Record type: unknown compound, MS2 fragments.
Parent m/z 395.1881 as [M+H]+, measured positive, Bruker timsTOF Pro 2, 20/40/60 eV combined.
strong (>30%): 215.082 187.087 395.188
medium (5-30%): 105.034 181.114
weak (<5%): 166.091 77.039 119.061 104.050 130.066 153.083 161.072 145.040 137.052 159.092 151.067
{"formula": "C22H23FN4O2", "rdbe": "13", "smiles": "n1nc(-c2ccccc2)oc1CCCC(=O)N1CCCN(C)c2ccc(F)cc21"}
